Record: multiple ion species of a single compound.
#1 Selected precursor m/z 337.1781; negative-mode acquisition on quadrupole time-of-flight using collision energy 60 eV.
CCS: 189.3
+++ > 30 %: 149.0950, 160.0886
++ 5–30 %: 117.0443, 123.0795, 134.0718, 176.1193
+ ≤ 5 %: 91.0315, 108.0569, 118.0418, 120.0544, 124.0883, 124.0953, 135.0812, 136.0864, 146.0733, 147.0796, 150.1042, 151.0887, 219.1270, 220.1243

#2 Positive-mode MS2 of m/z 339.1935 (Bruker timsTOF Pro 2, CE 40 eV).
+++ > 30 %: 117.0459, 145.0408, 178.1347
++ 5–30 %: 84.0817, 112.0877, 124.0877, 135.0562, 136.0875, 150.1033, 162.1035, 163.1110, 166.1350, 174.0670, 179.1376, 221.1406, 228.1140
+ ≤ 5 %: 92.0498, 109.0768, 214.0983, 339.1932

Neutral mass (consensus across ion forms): 338.1854 from 337.1781 as [M-H]-, 338.1862 from 339.1935 as [M+H]+
FORMULA: C18H22N6O
FRAGMENTS: from the [M-H]- precursor, 134.0718 C7H8N3-; 120.0544 C6H6N3-; 117.0443 C7H5N2-; 108.0569 C5H6N3-
SMILES: Cc1nc(C(=O)N2CCCCC2c2n[nH]c(C(C)C)n2)ccc1C#N
